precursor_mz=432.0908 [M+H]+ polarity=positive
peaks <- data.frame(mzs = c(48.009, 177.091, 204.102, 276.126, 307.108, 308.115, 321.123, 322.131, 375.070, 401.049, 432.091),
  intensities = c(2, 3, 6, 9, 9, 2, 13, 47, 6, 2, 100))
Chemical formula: C20H22BrN3O3. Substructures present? methoxy, urea, benzene ring, aryl bromide. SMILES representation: CNC(=O)N1N=C(c2ccc(Br)cc2)c2cc(OC)c(OC)cc2CC1C. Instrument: Orbitrap ID-X. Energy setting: NCE 20%.
